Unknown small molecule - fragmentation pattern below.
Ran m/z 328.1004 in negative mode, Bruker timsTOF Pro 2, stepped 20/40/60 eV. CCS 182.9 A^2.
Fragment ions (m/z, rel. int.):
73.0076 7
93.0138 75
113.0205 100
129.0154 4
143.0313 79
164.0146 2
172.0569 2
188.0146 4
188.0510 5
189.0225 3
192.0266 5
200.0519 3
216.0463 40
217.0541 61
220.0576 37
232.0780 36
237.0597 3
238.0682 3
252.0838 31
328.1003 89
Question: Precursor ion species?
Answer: [M-H]-
Question: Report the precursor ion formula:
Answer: C15H16F2NO5-
Question: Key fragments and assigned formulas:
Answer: 252.0838 C13H12F2NO2-; 232.0780 C13H11FNO2-; 220.0576 C12H8F2NO-; 216.0463 C12H7FNO2-; 192.0266 C10H4F2NO-; 143.0313 C7H5F2O-; 113.0205 C6H3F2-; 93.0138 C6H2F-
Question: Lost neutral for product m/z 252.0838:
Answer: C2H4O3
Question: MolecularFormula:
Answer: C15H17F2NO5
Question: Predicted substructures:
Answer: carboxylic acid, amide, methoxy, benzene ring, pyrrolidine, aryl fluoride
Question: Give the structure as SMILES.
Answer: COCC1(C(=O)O)CCN(C(=O)c2c(F)ccc(F)c2OC)C1
